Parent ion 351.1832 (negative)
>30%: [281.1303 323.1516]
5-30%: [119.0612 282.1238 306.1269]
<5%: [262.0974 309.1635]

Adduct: [M-H]-
Formula: C20H24N4O2
Smiles: Cc1ccccc1C1(C(=O)N2CCC(c3cc(O)nc(N)n3)C2)CCC1
Instrument: Bruker timsTOF Pro 2
Collision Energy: 40 eV
Ccs: 212.3
